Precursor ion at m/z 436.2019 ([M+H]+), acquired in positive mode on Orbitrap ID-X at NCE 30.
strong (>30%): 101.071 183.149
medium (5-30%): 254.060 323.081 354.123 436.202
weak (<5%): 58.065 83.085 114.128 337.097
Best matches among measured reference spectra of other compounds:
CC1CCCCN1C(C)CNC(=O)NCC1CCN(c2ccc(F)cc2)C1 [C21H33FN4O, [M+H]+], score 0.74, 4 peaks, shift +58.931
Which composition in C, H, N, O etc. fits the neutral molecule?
C20H29N5O4S
Which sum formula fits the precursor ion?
C20H30N5O4S+
Assigned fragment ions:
354.123 C14H20N5O4S+, 323.081 C13H15N4O4S+, 254.060 C10H12N3O3S+, 183.149 C10H19N2O+, 101.071 C4H9N2O+
Proposed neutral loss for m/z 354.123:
C6H10
Identified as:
N-{2-[CYCLOHEXYL(METHYL)AMINO]ETHYL}-5-[4-(DIMETHYLSULFAMOYL)PHENYL]-1,3,4-OXADIAZOLE-2-CARBOXAMIDE
In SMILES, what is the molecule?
CN(CCNC(=O)c1nnc(-c2ccc(S(=O)(=O)N(C)C)cc2)o1)C1CCCCC1
